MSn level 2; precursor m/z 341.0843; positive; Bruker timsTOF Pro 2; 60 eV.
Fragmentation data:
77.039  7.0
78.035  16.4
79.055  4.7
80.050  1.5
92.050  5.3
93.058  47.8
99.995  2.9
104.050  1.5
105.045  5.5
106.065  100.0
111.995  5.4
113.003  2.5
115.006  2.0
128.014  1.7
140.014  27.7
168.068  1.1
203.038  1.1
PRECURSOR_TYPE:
[M+H]+
Chemical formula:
C14H17ClN4O2S
Connectivity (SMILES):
CCNc1ncc(S(=O)(=O)NCCc2cccnc2)cc1Cl
